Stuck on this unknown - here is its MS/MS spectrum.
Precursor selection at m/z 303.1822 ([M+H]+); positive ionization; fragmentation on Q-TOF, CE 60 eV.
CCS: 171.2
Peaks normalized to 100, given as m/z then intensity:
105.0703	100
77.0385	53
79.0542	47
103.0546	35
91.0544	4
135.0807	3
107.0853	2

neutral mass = 302.1743
precursor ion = C16H23N4O2+
formula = C16H22N4O2
rdbe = 8
groups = methoxy, secondary amine, benzene ring
smiles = COc1ccc(C)cc1CNCC1CCOC1c1ncn[nH]1
